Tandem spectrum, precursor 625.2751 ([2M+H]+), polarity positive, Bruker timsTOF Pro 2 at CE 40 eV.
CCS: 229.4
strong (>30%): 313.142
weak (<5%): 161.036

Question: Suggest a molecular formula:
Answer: C15H16N6O2
Question: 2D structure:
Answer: c1c(C(=O)N2CCn3c(CC)nnc3C2)cnc2onc(C)c12
